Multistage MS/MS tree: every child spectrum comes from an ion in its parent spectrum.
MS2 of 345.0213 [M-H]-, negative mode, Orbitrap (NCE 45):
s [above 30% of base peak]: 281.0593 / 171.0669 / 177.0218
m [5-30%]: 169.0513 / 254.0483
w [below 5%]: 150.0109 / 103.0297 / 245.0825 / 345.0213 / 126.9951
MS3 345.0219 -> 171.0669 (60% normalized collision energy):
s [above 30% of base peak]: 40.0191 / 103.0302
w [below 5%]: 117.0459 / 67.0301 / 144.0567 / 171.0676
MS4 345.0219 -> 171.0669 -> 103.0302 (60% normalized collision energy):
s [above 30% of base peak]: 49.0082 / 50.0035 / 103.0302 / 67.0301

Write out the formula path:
C15H10ClN4O2S- -(C6H3ClO2S)-> C9H7N4-
{"formula": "C15H11ClN4O2S", "smiles": "O=S(=O)(Nc1ccc(-c2cncnc2)cn1)c1cccc(Cl)c1"}
